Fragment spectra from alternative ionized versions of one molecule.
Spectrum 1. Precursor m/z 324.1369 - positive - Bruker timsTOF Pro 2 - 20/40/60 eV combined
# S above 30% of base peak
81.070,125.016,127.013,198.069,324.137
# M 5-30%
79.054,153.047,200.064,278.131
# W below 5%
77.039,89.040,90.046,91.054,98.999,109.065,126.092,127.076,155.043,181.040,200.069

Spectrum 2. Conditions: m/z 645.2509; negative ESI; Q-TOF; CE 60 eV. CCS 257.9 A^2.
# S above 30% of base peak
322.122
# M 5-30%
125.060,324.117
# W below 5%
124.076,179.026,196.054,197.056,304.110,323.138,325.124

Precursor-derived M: 323.1296 from 324.1369 as [M+H]+, 323.1291 from 645.2509 as [2M-H]-.
formula: C17H22ClNO3
fragments: from the [2M-H]- precursor, 322.122 C17H21ClNO3-, 196.054 C10H11ClNO-, 125.060 C7H9O2-
smiles: CC(Cc1ccccc1Cl)C(=O)NC1CCC(C(=O)O)CC1
